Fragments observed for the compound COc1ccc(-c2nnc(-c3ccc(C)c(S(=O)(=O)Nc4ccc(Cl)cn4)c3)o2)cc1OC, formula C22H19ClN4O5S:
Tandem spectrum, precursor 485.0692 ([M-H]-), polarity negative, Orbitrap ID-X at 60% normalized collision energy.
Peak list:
# s (above 30% of base peak)
206.0713
# m (5-30%)
306.0100, 251.0815, 242.0480, 189.9599, 148.0396, 146.0239, 141.0452, 127.0061, 125.9983, 118.0292
# w (below 5%)
91.0294
